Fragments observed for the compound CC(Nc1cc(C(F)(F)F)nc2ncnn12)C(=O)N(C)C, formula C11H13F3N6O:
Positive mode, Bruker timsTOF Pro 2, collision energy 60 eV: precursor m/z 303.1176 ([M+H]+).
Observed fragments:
ABUNDANT (>30%): m/z 203.054, 183.049, 162.028, 90.016, 230.065, 72.081, 184.045, 142.022
Ion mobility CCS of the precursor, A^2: 167.2
